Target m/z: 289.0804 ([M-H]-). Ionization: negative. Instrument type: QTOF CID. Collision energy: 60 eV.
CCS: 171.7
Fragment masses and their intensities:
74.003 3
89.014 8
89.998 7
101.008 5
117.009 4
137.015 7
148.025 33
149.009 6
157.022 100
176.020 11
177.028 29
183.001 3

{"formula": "C12H13F3N2O3", "rdbe": "6", "groups": "amide; pyridine; trifluoromethyl", "smiles": "FC(F)(F)c1c[nH]c(=O)c(NC(=O)C(C)OCC=C)c1"}
